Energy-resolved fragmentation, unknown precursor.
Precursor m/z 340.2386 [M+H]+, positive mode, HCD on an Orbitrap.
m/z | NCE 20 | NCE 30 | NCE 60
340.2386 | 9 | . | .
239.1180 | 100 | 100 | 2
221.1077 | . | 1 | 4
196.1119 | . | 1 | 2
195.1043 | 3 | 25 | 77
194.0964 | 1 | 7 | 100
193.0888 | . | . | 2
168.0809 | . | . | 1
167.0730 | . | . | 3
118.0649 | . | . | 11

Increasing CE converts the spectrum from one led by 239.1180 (C15H15N2O+) to one led by 194.0964 (C14H12N+).
FRAGMENTS	239.1180 C15H15N2O+; 195.1043 C14H13N+; 194.0964 C14H12N+; 118.0649 C8H8N+
FORMULA	C21H29N3O
CLASS	Pyridines and derivatives / Pheniramines
NAME	disopyramide
SMILES	CC(C)N(CCC(C(N)=O)(c1ccccc1)c1ccccn1)C(C)C
